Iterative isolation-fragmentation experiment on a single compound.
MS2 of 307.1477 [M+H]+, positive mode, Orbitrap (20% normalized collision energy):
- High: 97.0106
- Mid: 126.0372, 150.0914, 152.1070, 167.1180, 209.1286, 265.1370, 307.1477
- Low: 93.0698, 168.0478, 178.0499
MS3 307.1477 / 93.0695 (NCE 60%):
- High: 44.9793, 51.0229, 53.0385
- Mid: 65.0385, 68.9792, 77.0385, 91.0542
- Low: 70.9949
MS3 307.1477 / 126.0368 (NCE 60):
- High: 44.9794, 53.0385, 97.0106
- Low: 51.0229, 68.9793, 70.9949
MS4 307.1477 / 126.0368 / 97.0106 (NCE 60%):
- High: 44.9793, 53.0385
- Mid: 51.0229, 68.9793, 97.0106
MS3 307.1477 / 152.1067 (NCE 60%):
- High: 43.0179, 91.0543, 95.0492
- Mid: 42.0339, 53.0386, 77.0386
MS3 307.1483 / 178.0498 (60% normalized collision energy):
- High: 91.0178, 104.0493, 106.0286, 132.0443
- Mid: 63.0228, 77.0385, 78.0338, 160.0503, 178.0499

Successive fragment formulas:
C16H23N2O2S+, minus C9H14N2O2S gives C7H9+
C16H23N2O2S+, minus C10H15NO2 gives C6H8NS+, minus CH3N gives C5H5S+
C16H23N2O2S+, minus C7H9NOS gives C9H14NO+
Q: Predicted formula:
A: C16H22N2O2S
Q: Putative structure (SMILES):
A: CC(=O)N1CCC2(CC1)CC2N(Cc1ccsc1)C(C)=O
